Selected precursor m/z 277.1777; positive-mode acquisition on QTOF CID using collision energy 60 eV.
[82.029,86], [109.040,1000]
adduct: [M+H]+
neutral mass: 276.1699
formula: C13H20N6O
rdbe: 7
groups: amide, pyrazole
smiles: Cc1nc(NC(=O)c2cnn(CC(C)C)c2C)n(C)n1
